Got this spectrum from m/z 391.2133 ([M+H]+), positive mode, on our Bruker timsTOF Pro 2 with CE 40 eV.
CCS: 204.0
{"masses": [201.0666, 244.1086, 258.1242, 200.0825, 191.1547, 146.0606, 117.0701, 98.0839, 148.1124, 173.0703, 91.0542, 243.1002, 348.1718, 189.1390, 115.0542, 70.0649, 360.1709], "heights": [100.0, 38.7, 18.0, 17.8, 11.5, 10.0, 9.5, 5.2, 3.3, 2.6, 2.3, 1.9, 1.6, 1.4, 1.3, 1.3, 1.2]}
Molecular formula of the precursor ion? C23H27N4O2+. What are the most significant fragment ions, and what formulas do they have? 258.1242 C14H16N3O2+, 244.1086 C13H14N3O2+, 201.0666 C11H9N2O2+. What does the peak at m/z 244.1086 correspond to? C13H14N3O2+. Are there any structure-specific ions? 91.0542 = benzyl/tropylium. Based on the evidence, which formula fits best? C23H26N4O2. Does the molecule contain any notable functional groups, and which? amide; methoxy; tertiary amine; benzene ring; piperazine; pyrazole. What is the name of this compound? 2-benzyl-1-[3-(4-methoxyphenyl)-1H-pyrazole-5-carbonyl]-4-methylpiperazine. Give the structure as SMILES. c1(CC2CN(C)CCN2C(=O)c2cc(-c3ccc(OC)cc3)n[nH]2)ccccc1.
